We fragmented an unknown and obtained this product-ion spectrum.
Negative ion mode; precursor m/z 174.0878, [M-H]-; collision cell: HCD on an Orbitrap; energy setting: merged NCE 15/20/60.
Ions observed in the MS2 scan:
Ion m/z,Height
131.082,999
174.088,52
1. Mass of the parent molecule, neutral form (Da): 175.0957
2. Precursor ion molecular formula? C6H12N3O3-
3. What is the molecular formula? C6H13N3O3
4. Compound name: L-citrulline
5. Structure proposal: NC(=O)NCCCC(N)C(=O)O
